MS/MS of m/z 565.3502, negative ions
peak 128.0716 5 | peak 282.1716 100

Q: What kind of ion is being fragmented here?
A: [2M-H]-
Q: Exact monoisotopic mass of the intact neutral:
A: 283.1784
Q: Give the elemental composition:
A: C15H25NO4
Q: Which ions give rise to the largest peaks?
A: 282.1716 C15H24NO4-, 128.0716 C6H10NO2-
Q: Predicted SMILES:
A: CC1CCCC(OCC(=O)N2CCC(C(=O)O)CC2)C1
Q: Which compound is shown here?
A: 1-{2-[(3-methylcyclohexyl)oxy]acetyl}piperidine-4-carboxylic acid
Q: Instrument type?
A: Bruker timsTOF Pro 2
Q: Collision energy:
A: 20/40/60 eV combined
Q: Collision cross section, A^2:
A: 246.1
